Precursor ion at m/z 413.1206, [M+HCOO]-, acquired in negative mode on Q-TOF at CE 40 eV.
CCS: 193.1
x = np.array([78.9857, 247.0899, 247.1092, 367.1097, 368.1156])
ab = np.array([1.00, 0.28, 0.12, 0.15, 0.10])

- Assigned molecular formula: C17H21FN2O4S
- What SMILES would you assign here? CC(CS(C)(=O)=O)N(C(=O)c1cc2c(cc1F)NC(=O)CC2)C1CC1
